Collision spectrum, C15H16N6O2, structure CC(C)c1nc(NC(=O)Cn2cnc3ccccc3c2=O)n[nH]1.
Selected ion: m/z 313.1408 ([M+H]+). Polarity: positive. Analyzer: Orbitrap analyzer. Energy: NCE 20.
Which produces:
# HIGH (> 30 %)
187.0504 [C10H7N2O2+] 127.0977 [C5H11N4+]
# MID (5–30 %)
313.1415 [C15H17N6O2+] 159.0553 [C9H7N2O+]
# LOW (≤ 5 %)
177.0662
